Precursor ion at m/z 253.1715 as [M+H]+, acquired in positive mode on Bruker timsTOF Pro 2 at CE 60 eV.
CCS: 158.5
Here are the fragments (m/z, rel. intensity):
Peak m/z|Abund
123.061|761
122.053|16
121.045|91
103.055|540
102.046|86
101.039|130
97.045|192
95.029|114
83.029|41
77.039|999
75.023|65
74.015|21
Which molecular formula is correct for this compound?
C14H21FN2O
SMILES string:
Cc1ccc(F)cc1CNC(C(N)=O)C(C)(C)C
So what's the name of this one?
2-{[(5-fluoro-2-methylphenyl)methyl]amino}-3,3-dimethylbutanamide
